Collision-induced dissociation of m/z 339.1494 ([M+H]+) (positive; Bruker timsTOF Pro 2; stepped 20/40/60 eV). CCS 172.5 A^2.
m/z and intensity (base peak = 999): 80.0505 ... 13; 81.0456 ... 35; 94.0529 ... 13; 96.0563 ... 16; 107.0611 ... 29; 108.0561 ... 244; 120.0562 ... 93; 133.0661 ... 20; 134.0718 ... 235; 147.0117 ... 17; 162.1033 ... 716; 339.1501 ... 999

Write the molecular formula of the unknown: C15H22N4O3S. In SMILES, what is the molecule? CN(C(=O)C1(S(C)(=O)=O)CC1)C1CCCN(c2cccnn2)C1. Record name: 1-methanesulfonyl-N-methyl-N-[1-(pyridazin-3-yl)piperidin-3-yl]cyclopropane-1-carboxamide.
